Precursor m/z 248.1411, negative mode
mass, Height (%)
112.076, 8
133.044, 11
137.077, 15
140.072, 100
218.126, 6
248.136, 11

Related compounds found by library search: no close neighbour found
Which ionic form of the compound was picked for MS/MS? [M-H]-
Deduce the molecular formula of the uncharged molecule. C13H19N3O2
Proposed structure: O=C(NCc1cccnc1)NC1(CO)CCCC1
Substance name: 3-[1-(hydroxymethyl)cyclopentyl]-1-[(pyridin-3-yl)methyl]urea
Instrument: Bruker timsTOF Pro 2
Which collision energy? 20 eV
CCS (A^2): 161.7
